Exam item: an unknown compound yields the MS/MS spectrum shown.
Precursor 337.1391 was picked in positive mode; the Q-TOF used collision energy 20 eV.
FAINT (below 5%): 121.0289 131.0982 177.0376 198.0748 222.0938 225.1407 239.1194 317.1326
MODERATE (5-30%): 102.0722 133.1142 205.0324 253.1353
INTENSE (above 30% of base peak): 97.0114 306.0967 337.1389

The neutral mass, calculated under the [M+H]+ assumption, is 337.1391 - 1.0073 = 336.1318 Da.
64 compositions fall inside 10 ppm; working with C17H21FN2O2S (+3.1 ppm; RDBE 8).
Subformula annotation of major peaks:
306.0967 C16H17FNO2S+, loss of methylamine (CH5N)
253.1353 C13H18FN2O2+, loss of C4H4S
133.1142 C6H14FN2+, loss of C11H8O2S
102.0722 C5H9FN+, loss of C12H13NO2S
Everything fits CN(CC1CC(F)CN1Cc1cccs1)C(=O)Cc1ccoc1, a C17H21FN2O2S molecule.
